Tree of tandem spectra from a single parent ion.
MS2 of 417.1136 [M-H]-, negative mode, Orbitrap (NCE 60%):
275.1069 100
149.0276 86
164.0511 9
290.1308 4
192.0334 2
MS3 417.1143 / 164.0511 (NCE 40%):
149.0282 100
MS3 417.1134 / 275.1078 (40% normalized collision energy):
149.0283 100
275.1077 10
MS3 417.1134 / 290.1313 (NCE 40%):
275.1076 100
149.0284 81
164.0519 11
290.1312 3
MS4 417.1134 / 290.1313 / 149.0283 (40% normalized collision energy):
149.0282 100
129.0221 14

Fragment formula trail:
C20H19ClFN4O3-, minus C5H2ClNO gives C15H17FN3O2-, minus C7H13N2O gives C8H4FNO-
Q: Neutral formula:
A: C20H20ClFN4O3
Q: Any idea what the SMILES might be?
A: COc1ccc(F)c2[nH]c(C(=O)NC3CCN(C(=O)c4cc(Cl)c[nH]4)CC3)cc12
